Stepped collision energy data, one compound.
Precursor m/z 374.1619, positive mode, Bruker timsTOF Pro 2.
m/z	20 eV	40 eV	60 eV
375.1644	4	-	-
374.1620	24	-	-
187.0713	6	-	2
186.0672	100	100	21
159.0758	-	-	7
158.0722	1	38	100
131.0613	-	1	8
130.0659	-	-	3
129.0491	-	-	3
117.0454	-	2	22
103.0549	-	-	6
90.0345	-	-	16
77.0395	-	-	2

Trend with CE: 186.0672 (C10H8N3O+) dominant early, 158.0722 (C9H8N3+) dominant late.
Adduct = [M+H]+
Formula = C21H19N5O2
Smiles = c1cccc2c1NC(=O)C21CCN(C(=O)c2ccc(-c3nnc(C)[nH]3)cc2)C1
